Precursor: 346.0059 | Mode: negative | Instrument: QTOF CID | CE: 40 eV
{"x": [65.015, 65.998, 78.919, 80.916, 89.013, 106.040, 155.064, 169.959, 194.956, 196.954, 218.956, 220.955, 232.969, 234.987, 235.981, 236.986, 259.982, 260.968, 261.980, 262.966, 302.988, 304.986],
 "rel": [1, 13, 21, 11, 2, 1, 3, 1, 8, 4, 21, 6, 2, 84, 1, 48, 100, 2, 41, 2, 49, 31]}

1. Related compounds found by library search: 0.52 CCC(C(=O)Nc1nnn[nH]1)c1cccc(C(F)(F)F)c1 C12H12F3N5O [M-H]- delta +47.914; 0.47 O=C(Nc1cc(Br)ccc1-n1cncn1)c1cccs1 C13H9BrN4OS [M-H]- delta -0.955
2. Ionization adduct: [M-H]-
3. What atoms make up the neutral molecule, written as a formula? C12H10BrN7O
4. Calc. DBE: 11
5. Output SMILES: n1nnc(NC(=O)c2cnn(-c3cccc(Br)c3)c2C)[nH]1
